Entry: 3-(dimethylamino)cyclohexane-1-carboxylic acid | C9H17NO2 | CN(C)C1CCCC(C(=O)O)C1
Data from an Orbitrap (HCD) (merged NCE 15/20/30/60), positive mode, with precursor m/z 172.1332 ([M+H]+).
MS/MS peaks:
m/z 43.0180  2% (C2H3O+); 46.0650  18% (C2H8N+); 53.0387  4% (C4H5+); 79.0544  20% (C6H7+); 81.0698  52% (C6H9+); 109.0645  6% (C7H9O+); 127.0751  13% (C7H11O2+); 172.1332  100% (C9H18NO2+).
